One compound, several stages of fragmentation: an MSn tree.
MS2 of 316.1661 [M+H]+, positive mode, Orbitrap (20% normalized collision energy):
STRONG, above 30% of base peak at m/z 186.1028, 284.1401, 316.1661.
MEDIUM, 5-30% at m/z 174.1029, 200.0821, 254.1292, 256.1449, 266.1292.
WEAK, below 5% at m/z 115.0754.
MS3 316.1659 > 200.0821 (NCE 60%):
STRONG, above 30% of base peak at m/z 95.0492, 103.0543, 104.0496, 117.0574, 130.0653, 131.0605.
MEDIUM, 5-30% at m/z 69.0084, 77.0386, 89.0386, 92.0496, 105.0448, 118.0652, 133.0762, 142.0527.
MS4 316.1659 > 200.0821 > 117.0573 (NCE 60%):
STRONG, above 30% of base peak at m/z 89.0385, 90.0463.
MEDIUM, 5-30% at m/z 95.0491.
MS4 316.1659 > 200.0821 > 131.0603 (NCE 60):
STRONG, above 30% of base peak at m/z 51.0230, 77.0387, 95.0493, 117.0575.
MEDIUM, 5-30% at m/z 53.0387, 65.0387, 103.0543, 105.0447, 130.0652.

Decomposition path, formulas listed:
C17H22N3O3+ -(C6H12O2)-> C11H10N3O+
{"formula": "C17H21N3O3", "smiles": "COC1(C(=O)Nc2cc(C)n(-c3ccccc3)n2)CCOCC1"}
